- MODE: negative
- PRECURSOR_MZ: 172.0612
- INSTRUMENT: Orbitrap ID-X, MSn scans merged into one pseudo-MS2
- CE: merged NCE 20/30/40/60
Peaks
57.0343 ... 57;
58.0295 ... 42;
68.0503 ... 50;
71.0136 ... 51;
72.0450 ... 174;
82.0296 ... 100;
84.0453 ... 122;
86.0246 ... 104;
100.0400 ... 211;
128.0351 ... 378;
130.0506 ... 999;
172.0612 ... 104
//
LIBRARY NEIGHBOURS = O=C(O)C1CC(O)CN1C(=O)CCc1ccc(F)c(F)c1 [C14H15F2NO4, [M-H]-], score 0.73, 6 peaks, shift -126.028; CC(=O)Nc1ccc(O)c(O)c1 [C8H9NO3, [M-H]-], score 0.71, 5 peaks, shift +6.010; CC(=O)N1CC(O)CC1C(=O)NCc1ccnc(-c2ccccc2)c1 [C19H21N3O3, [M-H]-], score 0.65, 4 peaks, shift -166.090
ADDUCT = [M-H]-
CANDIDATE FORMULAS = C7H11NO4 (-1.9 ppm)
FORMULA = C7H11NO4
FRAGMENTS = 130.0506 C5H8NO3-; 128.0351 C5H6NO3-; 100.0400 C4H6NO2-; 86.0246 C3H4NO2-; 84.0453 C4H6NO-; 82.0296 C4H4NO-; 72.0450 C3H6NO-; 57.0343 C3H5O-
CLASS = Organic acids and derivatives > Carboxylic acids and derivatives > Amino acids, peptides, and analogues
SMILES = CC(=O)N1CC(O)CC1C(=O)O
